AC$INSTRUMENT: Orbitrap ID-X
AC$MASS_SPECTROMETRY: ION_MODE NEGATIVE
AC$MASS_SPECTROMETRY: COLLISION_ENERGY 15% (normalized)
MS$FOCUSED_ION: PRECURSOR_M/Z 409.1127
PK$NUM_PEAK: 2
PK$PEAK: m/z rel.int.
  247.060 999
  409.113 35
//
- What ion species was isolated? [M-H]-
- exact_mass_neutral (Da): 410.1213
- For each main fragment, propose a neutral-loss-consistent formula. 247.060 C13H11O5-
- Determine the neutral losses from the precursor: C6H10O5 (an anhydrohexose) to 247.060
- Neutral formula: C19H22O10
- Likely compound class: Organic oxygen compounds > Organooxygen compounds > Carbohydrates and carbohydrate conjugates
- Identify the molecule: Aloenin
- Structure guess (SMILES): COc1cc(-c2c(C)cc(O)cc2OC2OC(CO)C(O)C(O)C2O)oc(=O)c1
